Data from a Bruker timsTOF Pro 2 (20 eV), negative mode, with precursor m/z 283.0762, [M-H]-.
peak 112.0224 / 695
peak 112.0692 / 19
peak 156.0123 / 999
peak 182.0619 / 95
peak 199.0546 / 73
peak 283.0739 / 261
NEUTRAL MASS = 284.0831
FORMULA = C12H16N2O4S
FRAGMENTS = 199.0546 C8H11N2O2S-, 112.0224 C5H6NS-
SMILES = C1COC(CC(=O)O)CN1C(=O)c1sc(C)nc1C
